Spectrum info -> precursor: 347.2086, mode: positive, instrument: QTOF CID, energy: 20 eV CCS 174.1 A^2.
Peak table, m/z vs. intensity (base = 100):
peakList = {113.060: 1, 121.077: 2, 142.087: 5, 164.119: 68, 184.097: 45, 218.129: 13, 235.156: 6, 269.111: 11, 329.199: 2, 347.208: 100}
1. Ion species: [M+H]+
2. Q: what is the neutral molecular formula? C18H26N4O3
3. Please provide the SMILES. O=C(CC1CCCO1)NCCC(=O)N1CCN(c2ccccn2)CC1
